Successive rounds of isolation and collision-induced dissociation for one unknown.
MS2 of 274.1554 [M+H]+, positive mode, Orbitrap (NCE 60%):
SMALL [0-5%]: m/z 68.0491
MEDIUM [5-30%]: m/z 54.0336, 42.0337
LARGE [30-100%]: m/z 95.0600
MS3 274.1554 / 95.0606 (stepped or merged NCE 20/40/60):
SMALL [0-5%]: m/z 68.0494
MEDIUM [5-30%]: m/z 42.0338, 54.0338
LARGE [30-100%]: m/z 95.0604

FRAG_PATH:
C15H20N3O2+, minus C10H13NO2 gives C5H7N2+
Formula: C15H19N3O2
Smiles: Cc1ccccc1C(C(=O)O)N(C)Cc1cnn(C)c1
